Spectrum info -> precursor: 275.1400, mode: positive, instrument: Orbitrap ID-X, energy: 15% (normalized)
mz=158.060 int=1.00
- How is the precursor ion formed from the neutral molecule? [M+H]+
- Neutral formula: C15H18N2O3
- Fragmentation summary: 158.060 C10H8NO+
- Which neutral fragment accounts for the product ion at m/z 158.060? C5H11NO2
- What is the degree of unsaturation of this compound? 8
- Chemical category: Organic acids and derivatives / Carboxylic acids and derivatives
- Identify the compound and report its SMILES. CC(C)C(NC(=O)c1ccc2c(ccn2C)c1)C(=O)O
